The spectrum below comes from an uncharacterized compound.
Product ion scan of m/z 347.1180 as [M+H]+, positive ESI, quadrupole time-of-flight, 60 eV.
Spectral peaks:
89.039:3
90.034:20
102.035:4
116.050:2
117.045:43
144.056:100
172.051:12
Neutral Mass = 346.1100
Precursor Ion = C16H19N4O3S+
Fragments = 172.051 C9H6N3O+; 144.056 C8H6N3+; 102.035 C7H4N+; 90.034 C6H4N+; 89.039 C7H5+
Formula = C16H18N4O3S
Rdbe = 10
Groups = ester; amide; thioether; benzene ring
Smiles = CCOC(=O)C1CSCCN1C(=O)c1cccc(-c2ncn[nH]2)c1
